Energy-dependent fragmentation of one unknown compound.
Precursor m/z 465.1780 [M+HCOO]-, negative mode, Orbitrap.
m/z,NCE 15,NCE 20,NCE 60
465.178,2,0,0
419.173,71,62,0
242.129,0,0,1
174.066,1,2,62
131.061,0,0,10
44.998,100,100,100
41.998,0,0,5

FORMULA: C23H24N4O4
SMILES: Cc1ccccc1-c1noc(N2CCC(C(=O)NCc3ccc4c(c3)OCO4)CC2)n1
NAME: N-[(2H-1,3-BENZODIOXOL-5-YL)METHYL]-1-[3-(2-METHYLPHENYL)-1,2,4-OXADIAZOL-5-YL]PIPERIDINE-4-CARBOXAMIDE
